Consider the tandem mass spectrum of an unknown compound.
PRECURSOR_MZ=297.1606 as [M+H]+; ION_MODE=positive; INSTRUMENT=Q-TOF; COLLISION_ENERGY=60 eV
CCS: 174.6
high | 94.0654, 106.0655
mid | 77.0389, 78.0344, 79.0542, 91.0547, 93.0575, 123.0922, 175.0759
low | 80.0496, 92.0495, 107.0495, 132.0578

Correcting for [M+H]+, the parent compound comes out at 297.1606 - 1.0073 = 296.1533 Da.
Against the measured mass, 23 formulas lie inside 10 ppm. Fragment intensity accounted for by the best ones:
C15H21FN2O3 -1.0 ppm, 99%
C18H20N2O2 +2.9 ppm, 99%
C11H17FN8O +8.1 ppm, 96%
C15H24N2O2S -8.5 ppm, 99%
Parsimony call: C18H20N2O2 (+2.9 ppm, RDBE 10) beats C15H21FN2O3, which covers the fragments equally but needs more heteroatom kinds.
Fragments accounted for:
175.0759 C11H11O2+, loss of C7H10N2
123.0922 C7H11N2+, loss of C11H10O2
106.0655 C7H8N+, loss of C11H13NO2
94.0654 C6H8N+, loss of C12H13NO2
93.0575 C6H7N+, loss of C12H14NO2
78.0344 C5H4N+, loss of C13H17NO2
77.0389 C6H5+, loss of C12H16N2O2; phenyl
Substructures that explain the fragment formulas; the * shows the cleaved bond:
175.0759 *C(=O)c1ccc2c(c1O)CCCC2
123.0922 *NCCc1cccnc1
106.0655 *CCc1cccnc1
94.0654 *Cc1cccnc1
The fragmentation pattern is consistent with O=C(NCCc1cccnc1)c1ccc2c(c1O)CCCC2, formula C18H20N2O2.
